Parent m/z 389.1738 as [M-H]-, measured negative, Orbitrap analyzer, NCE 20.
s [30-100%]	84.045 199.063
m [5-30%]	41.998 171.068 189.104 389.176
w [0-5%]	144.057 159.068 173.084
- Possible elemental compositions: C18H31FN2O2S2 (-0.1 ppm), C10H27FN8O5S (+0.4 ppm), C11H31N6O5PS (-0.9 ppm), C21H22N6O2 (+1.7 ppm); 54 CHNOPSFCl formulas within 5 ppm
- Neutral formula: C21H22N6O2
- Fragment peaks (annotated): 199.063 C10H7N4O-; 189.104 C11H13N2O-; 173.084 C9H9N4-; 171.068 C9H7N4-; 84.045 C4H6NO-; 41.998 CNO-
- Do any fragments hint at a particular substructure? 41.998 = cyanate
- Can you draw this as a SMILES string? O=C(NCc1ccc(-n2ccnc2)nc1)Nc1ccc(CN2CCCC2=O)cc1
